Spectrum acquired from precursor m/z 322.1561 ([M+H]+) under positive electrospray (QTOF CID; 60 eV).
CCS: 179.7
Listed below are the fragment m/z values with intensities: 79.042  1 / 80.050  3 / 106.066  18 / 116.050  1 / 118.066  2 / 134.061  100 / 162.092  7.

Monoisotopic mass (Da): 321.1477. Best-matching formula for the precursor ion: C19H20N3O2+. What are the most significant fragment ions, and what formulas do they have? 162.092 C10H12NO+; 134.061 C8H8NO+; 106.066 C7H8N+. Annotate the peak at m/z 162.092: C10H12NO+. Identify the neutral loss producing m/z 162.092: C9H8N2O. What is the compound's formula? C19H19N3O2. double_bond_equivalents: 12. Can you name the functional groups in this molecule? amide, benzene ring, pyridine, indole. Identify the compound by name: N-[(2R,3S)-2-(pyridin-4-yl)oxan-3-yl]-1H-indole-6-carboxamide. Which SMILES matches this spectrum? [nH]1ccc2ccc(C(=O)NC3CCCOC3c3ccncc3)cc12.
